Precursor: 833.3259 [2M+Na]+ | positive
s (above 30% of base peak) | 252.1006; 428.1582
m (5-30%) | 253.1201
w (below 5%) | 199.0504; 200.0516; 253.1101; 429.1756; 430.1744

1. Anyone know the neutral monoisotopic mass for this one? 405.1689
2. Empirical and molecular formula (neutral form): C23H23N3O4
3. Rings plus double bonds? 14
4. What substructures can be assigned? ester, lactam, benzene ring, pyridine, pyrimidine
5. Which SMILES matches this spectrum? CC(C)c1ccc(N2CCC(C(=O)OCc3cc(=O)n4ccccc4n3)C2=O)cc1
6. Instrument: Bruker timsTOF Pro 2
7. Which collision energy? 60 eV
8. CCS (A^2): 263.1
